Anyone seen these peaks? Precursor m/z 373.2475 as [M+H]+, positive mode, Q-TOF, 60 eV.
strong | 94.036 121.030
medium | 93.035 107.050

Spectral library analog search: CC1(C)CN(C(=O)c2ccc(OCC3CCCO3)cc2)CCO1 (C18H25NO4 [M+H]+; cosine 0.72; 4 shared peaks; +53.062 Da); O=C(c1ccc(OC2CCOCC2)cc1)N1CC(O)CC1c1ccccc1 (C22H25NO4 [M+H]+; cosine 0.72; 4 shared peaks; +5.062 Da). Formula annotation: C22H32N2O3. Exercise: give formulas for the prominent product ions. 121.030 C7H5O2+, 107.050 C7H7O+, 93.035 C6H5O+. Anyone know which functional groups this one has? amide, primary amine, benzene ring, piperidine. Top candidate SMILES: NC1CCOC(C2CCN(C(=O)c3cccc(OC4CCCC4)c3)CC2)C1.
